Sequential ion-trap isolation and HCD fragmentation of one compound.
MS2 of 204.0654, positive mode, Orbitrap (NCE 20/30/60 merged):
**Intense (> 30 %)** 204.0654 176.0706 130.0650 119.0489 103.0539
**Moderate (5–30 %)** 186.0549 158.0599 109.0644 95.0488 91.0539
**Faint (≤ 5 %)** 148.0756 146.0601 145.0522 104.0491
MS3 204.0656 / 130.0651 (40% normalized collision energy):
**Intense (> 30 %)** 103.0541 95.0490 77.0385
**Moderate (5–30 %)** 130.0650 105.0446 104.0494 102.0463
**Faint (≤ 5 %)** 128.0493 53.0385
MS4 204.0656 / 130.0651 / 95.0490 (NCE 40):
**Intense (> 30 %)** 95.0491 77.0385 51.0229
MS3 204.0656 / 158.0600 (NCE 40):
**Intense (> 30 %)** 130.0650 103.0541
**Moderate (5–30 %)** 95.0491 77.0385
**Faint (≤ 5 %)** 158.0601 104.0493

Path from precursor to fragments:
C11H10NO3+, minus C2H2O3 gives C9H8N+
C11H10NO3+, minus CH2O2 gives C10H8NO+
1. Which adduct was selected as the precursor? [M+H]+
2. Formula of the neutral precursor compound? C11H9NO3
3. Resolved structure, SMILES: c1cc(C)ccc1-c1ocnc1C(=O)O
